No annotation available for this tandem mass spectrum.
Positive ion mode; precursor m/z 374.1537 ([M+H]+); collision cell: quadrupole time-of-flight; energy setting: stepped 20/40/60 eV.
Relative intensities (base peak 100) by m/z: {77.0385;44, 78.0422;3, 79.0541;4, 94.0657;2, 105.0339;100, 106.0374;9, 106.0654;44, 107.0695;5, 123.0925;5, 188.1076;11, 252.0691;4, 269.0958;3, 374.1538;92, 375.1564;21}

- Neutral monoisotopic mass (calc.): 373.1460
- Key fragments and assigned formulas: 188.1076 C12H14NO+, 123.0925 C7H11N2+, 106.0654 C7H8N+, 105.0339 C7H5O+, 77.0385 C6H5+
- Loss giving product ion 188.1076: C7H10N2O2S
- Structurally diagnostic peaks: 105.0339 = benzoyl; 77.0385 = phenyl
- What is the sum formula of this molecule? C19H23N3O3S
- Assigned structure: Cc1ccc(CNS(=O)(=O)C2CCCN(C(=O)c3ccccc3)C2)cn1
